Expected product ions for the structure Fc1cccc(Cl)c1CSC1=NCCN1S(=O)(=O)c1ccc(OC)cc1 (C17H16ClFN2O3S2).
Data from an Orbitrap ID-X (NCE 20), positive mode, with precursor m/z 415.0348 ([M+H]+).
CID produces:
up to 5%:
243.0156, 313.0099
5 to 30%:
171.0111, 260.0181
over 30%:
143.0058, 415.0348
